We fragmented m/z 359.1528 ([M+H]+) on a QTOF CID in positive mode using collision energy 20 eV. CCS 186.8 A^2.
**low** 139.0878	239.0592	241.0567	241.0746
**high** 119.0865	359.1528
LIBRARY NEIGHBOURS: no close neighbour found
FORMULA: C20H23ClN2O2
GROUPS: amide; tertiary amine; benzene ring; pyrrolidine; furan; aryl chloride
SMILES: Cc1cccc(C)c1CN1CC2CN(C(=O)c3ccc(Cl)o3)CC2C1
